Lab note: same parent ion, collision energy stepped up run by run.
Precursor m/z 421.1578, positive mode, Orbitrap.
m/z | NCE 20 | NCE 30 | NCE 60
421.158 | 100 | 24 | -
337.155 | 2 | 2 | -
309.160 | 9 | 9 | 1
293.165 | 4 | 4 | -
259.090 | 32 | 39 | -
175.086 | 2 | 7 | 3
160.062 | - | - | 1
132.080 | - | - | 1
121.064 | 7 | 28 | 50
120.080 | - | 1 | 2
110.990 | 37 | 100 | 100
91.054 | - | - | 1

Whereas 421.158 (C24H25N2O3S+) is the most intense fragment under gentle conditions, 110.990 (C5H3OS+) prevails under harsh ones.
{"adduct": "[M+H]+", "fragments": "259.090 C14H15N2OS+, 121.064 C8H9O+, 110.990 C5H3OS+", "formula": "C24H24N2O3S", "smiles": "COc1ccc(CCC(=O)Nc2ccc3c(c2)CN(C(=O)c2cccs2)CC3)cc1"}
